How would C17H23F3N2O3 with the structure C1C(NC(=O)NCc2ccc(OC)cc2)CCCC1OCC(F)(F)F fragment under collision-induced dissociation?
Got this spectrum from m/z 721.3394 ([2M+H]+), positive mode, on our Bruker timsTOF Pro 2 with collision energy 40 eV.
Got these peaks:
361.1739 100 C17H24F3N2O3+
261.1604 10
253.1170 23 C10H16F3N2O2+
198.1108 77 C8H15F3NO+
121.0651 25 C8H9O+
